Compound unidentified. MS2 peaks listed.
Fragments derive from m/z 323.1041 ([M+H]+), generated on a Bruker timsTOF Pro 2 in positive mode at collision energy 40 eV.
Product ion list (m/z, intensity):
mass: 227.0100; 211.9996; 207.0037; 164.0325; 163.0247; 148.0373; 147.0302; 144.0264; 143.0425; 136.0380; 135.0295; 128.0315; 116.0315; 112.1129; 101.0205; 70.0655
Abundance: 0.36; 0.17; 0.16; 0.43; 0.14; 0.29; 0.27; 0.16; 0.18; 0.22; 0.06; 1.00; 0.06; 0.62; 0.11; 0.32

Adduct [M+H]+ -> M = 323.1041 - 1.0073 = 322.0968 Da
10 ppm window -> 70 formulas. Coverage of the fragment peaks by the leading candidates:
C13H17F3N2O2S +1.7 ppm, 100%
C11H14N8O2S +2.4 ppm, 97%
C8H13ClF2N10 -4.0 ppm, 94%
C10H15F5N2O4 +5.0 ppm, 94%
Anyone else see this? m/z 207.0037 fits C6H5F2N2O2S+ from C13H17F3N2O2S but nothing from C11H14N8O2S.
Most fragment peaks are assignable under C13H17F3N2O2S, so it is kept (+1.7 ppm, RDBE 5).
The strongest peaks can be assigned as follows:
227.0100 C6H6F3N2O2S+, loss of C7H12
211.9996 C6H5F3NO2S+, loss of C7H13N
207.0037 C6H5F2N2O2S+, loss of C7H13F
148.0373 C6H5F3N+, loss of C7H13NO2S
112.1129 C7H14N+, loss of C6H4F3NO2S
70.0655 C4H8N+, loss of C9H10F3NO2S
Fragment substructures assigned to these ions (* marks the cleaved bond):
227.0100 *N(*)S(=O)(=O)c1ccc(C(F)(F)F)nc1
211.9996 *S(=O)(=O)c1ccc(C(F)(F)F)nc1
148.0373 *c1ccc(C(F)(F)F)nc1
112.1129 *N(C(C)C)C1CCC1
Conclusion: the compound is c1cc(S(=O)(=O)N(C(C)C)C2CCC2)cnc1C(F)(F)F, formula C13H17F3N2O2S.
